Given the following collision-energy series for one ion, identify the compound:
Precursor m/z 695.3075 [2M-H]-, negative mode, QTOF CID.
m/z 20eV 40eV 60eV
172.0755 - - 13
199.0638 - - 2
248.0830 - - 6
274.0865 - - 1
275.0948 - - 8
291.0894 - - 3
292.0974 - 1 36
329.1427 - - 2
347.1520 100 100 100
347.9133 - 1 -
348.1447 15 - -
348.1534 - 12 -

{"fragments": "347.1520 C20H19N4O2-, 172.0755 C11H10NO-", "formula": "C20H20N4O2", "smiles": "Cc1n[nH]c(-c2ccccc2NC(=O)c2ccc(OCC3CC3)cc2)n1"}
